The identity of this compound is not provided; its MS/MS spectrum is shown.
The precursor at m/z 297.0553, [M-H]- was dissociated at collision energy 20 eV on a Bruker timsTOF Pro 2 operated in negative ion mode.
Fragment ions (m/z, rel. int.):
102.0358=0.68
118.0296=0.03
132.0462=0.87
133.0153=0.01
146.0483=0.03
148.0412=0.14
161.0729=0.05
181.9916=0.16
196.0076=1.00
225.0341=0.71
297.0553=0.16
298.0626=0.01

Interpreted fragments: 225.0341 C9H9N2O3S-; 196.0076 C8H6NO3S-; 181.9916 C7H4NO3S-; 132.0462 C8H6NO-; 102.0358 C7H4N-
Any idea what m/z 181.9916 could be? C7H4NO3S-
Lost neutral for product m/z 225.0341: C3H4O2
From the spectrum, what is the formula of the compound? C12H14N2O5S
What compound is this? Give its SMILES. COc1cc(C#N)ccc1S(=O)(=O)N(C)C(C)C(=O)O
